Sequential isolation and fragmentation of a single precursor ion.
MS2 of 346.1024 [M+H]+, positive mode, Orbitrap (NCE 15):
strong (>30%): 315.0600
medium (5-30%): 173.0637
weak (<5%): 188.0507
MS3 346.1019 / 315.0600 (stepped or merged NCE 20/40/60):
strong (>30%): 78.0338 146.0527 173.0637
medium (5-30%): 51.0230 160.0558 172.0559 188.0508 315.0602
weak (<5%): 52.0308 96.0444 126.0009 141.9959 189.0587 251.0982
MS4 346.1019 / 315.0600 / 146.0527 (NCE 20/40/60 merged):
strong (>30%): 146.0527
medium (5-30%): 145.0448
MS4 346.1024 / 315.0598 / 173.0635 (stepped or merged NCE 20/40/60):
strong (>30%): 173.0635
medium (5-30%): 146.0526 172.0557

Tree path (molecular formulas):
C17H17FN3O2S+, minus CH5N gives C16H12FN2O2S+, minus C5H4NO2S gives C11H8FN+
{"formula": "C17H16FN3O2S", "class": "Substituted pyrroles", "smiles": "CNCc1cc(-c2ccccc2F)n(S(=O)(=O)c2cccnc2)c1", "name": "Vonoprazan"}
